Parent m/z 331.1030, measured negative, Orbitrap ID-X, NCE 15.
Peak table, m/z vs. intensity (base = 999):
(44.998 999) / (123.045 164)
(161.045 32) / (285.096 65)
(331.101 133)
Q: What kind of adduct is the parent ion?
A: [M+HCOO]-
Q: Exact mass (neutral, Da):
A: 286.1053
Q: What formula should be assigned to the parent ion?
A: C14H19O9-
Q: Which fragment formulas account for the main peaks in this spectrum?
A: 285.096 C13H17O7-; 123.045 C7H7O2-; 44.998 CHO2-
Q: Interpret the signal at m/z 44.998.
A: CHO2-
Q: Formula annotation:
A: C13H18O7
Q: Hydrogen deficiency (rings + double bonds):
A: 5
Q: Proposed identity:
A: Gastrodin
Q: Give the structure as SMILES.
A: OCc1ccc(OC2OC(CO)C(O)C(O)C2O)cc1
Q: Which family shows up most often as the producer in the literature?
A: Orchidaceae
